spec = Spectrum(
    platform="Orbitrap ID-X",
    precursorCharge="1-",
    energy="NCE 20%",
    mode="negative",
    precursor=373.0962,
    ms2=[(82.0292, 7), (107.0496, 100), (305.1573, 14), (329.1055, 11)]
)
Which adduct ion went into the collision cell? [M-H]-. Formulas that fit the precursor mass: C19H19ClN2O4 (+0.4 ppm), C11H19N8O3PS (-1.0 ppm), C16H20ClFN2O5 (-2.7 ppm), C12H16ClF5N6 (-2.8 ppm); 66 CHNOPSFCl formulas within 5 ppm. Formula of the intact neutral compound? C19H19ClN2O4. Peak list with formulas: 329.1055 C18H18ClN2O2-, 107.0496 C7H7O-, 82.0292 C4H4NO-. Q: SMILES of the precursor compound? Cc1ccccc1OCC(=O)NCC1CN(c2cccc(Cl)c2)C(=O)O1.
